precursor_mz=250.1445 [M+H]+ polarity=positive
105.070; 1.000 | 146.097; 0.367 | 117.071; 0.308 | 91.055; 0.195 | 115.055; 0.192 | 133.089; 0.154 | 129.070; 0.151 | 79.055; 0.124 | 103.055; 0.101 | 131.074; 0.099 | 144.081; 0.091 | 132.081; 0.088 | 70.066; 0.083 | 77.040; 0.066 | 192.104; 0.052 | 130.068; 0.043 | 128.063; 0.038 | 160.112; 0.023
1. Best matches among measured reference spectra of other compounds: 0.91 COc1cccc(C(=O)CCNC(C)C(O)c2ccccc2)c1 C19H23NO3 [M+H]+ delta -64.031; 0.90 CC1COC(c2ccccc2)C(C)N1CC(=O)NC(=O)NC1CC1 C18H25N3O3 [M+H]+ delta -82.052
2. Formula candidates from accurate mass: C14H19NO3 (+2.9 ppm), C12H21F2NS (+3.8 ppm), C7H16FN7O2 (+9.1 ppm); 8 CHNOPSFCl formulas within 10 ppm
3. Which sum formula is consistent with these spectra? C14H19NO3
4. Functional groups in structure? carboxylic acid, tertiary amine, benzene ring, morpholine
5. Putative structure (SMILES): c1cccc(C2OCC(C)N(CC(=O)O)C2C)c1
6. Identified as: 2-(3,5-dimethyl-2-phenylmorpholin-4-yl)acetic acid
7. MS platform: Bruker timsTOF Pro 2
8. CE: 40 eV
9. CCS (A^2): 156.1
